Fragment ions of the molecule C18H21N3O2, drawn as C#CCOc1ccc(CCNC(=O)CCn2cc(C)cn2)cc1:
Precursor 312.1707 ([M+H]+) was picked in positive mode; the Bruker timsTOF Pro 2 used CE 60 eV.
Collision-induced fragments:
77.0396|0.13 (C6H5+)
83.0610|1.00 (C4H7N2+)
91.0550|0.84 (C7H7+)
93.0703|0.06 (C7H9+)
95.0609|0.05 (C5H7N2+)
103.0548|0.17 (C8H7+)
115.0549|0.60 (C9H7+)
116.0626|0.51 (C9H8+)
119.0493|0.04 (C8H7O+)
120.0577|0.22 (C6H6N3+)
121.0659|0.58 (C8H9O+)
127.0549|0.05 (C10H7+)
128.0627|0.18 (C10H8+)
129.0701|0.15 (C10H9+)
131.0498|0.07 (C9H7O+)
141.0706|0.04 (C11H9+)
144.0577|0.12 (C8H6N3+)
CCS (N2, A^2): 168.2
